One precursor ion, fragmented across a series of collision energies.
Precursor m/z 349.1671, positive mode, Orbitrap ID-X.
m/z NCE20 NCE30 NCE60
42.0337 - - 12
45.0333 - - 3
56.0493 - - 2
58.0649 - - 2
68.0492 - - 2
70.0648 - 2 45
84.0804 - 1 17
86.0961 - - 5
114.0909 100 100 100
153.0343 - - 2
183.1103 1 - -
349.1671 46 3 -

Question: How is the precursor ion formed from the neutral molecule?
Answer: [M+H]+
Question: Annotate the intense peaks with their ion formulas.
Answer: 114.0909 C6H12NO+; 84.0804 C5H10N+; 70.0648 C4H8N+; 42.0337 C2H4N+
Question: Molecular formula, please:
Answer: C17H21FN4O3
Question: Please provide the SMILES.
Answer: C1CN(CCn2cc(NC(=O)c3cc(F)ccc3OC)cn2)CCO1
